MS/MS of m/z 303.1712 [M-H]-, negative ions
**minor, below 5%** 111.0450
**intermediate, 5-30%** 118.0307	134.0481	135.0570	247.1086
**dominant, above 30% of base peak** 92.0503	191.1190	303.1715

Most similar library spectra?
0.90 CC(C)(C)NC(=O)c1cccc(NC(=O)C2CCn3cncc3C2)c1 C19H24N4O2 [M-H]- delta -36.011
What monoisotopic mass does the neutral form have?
304.1787
Which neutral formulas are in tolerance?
C17H24N2O3 (-0.7 ppm), C10H21FN8O2 (+4.4 ppm), C17H27ClF2 (+5.1 ppm), C15H23F3N2O (+7.3 ppm); 16 CHNOPSFCl formulas within 10 ppm
What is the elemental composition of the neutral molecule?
C17H24N2O3
Major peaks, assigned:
247.1086 C13H15N2O3-; 191.1190 C11H15N2O-; 135.0570 C7H7N2O-; 118.0307 C7H4NO-; 92.0503 C6H6N-
Which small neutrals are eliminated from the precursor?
C4H8 (butene) to 247.1086
Can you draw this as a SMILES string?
CC(C)(C)NC(=O)c1ccc(NC(=O)C2CCOCC2)cc1
Instrument:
Bruker timsTOF Pro 2
CE:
40 eV
CCS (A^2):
198.9
